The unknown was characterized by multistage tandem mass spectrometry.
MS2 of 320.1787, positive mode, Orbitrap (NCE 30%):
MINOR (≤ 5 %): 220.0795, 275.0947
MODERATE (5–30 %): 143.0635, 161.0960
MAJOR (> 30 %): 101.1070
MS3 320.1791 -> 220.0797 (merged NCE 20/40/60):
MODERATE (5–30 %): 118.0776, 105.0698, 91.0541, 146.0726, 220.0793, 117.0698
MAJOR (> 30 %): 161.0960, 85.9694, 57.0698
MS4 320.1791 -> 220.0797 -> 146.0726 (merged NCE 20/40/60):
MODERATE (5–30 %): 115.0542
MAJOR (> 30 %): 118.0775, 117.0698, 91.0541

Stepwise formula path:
C17H26N3OS+ -(C5H12N2)-> C12H14NOS+ -(C2H4NS)-> C10H10O+
Precursor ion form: [M+H]+
Give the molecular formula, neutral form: C17H25N3OS
In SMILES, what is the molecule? CN1CCN(C(=S)NC(=O)c2ccc(C(C)(C)C)cc2)CC1
